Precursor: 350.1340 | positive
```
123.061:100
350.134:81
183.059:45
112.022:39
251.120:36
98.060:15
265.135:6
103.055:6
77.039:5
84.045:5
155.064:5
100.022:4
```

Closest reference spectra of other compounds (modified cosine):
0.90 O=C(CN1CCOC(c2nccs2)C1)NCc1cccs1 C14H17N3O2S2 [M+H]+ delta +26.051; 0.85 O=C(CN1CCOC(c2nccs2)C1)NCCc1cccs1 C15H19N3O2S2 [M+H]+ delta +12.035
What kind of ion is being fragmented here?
[M+H]+
So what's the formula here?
C17H20FN3O2S
Annotated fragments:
265.135 C14H18FN2O2+; 251.120 C13H16FN2O2+; 183.059 C8H11N2OS+; 123.061 C8H8F+; 112.022 C5H6NS+; 103.055 C8H7+; 98.060 C5H8NO+; 77.039 C6H5+
Structure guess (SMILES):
C1C(c2nccs2)OCCN1CC(=O)NCc1ccc(F)c(C)c1
Instrument:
Bruker timsTOF Pro 2
Which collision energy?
20/40/60 eV combined
CCS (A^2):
184.9
